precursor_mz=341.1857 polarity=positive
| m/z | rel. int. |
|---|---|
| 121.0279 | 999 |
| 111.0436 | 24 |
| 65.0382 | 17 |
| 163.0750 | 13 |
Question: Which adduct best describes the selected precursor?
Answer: [M+H]+
Question: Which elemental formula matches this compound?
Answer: C20H24N2O3
Question: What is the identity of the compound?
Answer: 4-isopropoxy-N-[2-(4-morpholinyl)phenyl]benzamide
Question: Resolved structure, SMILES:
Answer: CC(C)Oc1ccc(C(=O)Nc2ccccc2N2CCOCC2)cc1
Question: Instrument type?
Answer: Orbitrap ID-X
Question: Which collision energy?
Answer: NCE 60
